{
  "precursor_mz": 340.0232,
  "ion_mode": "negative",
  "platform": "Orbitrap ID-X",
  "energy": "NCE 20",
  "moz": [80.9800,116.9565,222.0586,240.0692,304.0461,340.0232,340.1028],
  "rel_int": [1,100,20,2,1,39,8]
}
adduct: [M-H]-
candidate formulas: C9H9F2N3O9 (-0.6 ppm), C12H12Cl2F3N3O (-1.4 ppm), C15H16ClNO2S2 (-1.8 ppm), C7H15Cl2F2N5O2S (+3.9 ppm), C8H12F5N3O2S2 (+4.0 ppm); 57 CHNOPSFCl formulas within 5 ppm
formula: C15H16ClNO2S2
smiles: O=C(NCC1(c2ccsc2)CCOCC1)c1ccc(Cl)s1
